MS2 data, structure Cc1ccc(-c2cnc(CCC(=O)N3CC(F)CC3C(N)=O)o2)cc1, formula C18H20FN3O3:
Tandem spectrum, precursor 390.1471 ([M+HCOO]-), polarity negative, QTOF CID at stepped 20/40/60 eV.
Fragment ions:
324.140 / 236
324.133 / 999 "C18H18N3O3-"
281.126 / 214
238.122 / 57
229.097 / 541 "C13H13N2O2-"
168.080 / 59 "C12H10N-"
133.065 / 52
